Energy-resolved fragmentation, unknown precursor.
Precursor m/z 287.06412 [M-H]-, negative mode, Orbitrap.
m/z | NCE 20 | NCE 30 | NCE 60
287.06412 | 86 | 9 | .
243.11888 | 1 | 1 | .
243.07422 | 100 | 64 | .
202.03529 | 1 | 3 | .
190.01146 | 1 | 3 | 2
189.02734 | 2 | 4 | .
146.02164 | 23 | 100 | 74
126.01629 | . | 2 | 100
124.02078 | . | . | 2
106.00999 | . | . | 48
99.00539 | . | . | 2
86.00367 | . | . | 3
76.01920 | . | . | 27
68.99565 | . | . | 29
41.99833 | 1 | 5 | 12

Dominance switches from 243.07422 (C11H10F3N2O-) to 126.01629 (C6H2F2N-) across the collision energy range.
Question: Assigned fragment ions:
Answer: 243.07422 C11H10F3N2O-, 146.02164 C6H3F3N-, 126.01629 C6H2F2N-, 106.00999 C6HFN-, 76.01920 C5H2N-, 68.99565 CF3-, 41.99833 CNO-
Question: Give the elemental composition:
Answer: C12H11F3N2O3
Question: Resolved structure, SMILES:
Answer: O=C(O)C1CCN(C(=O)c2ccc(C(F)(F)F)cn2)C1
